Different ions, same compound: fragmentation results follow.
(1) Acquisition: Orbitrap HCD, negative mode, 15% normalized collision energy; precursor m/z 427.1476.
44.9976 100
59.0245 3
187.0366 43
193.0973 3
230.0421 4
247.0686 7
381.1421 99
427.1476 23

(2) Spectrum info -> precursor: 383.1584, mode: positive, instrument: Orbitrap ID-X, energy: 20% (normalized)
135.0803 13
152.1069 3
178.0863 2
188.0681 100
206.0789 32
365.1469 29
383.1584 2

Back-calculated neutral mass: 382.1494 from 427.1476 as [M+HCOO]-; 382.1511 from 383.1584 as [M+H]+.
- Formula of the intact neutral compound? C19H21F3N2O3
- Fragment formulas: from the [M+HCOO]- precursor, 381.1421 C19H20F3N2O3-
- Tentative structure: COc1ccc(CCNC(=O)NCC(O)c2ccc(C(F)(F)F)cc2)cc1
